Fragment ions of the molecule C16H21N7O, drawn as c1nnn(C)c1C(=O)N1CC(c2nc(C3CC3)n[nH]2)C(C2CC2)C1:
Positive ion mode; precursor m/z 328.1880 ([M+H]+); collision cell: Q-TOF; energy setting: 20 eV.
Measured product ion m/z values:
82.029 6
160.088 3
164.118 6
188.118 6
190.134 9
191.119 4
202.134 8
216.115 5
217.145 11
219.161 59
231.160 15
245.140 25
269.138 8
272.188 3
300.182 100
328.188 79
